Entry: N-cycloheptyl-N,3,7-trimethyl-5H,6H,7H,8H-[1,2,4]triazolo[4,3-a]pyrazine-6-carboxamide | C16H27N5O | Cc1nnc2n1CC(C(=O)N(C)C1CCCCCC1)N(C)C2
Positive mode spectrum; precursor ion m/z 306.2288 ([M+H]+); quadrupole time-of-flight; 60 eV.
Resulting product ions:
# s, > 30 %
151.0988 [C7H11N4+] / 110.0720 [C5H8N3+] / 84.0566 [C3H6N3+]
# m, 5–30 %
149.0830 [C7H9N4+] / 134.0723 [C7H8N3+] / 97.0648 [C6H9O+] / 83.0621 [C4H7N2+] / 96.0565 [C4H6N3+] / 82.0662 [C5H8N+] / 94.0536 [C5H6N2+] / 86.0607 [C4H8NO+]
